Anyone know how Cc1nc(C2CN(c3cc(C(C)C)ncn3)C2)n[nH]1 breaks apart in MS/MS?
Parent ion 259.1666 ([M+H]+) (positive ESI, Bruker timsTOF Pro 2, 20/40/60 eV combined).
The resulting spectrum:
80.0502 2
107.0610 3 C6H7N2+
108.0682 8 C6H8N2+
122.0742 3
134.0719 38 C7H8N3+
135.0793 29 C7H9N3+
150.1032 67 C8H12N3+
218.1406 3
259.1675 100 C13H19N6+
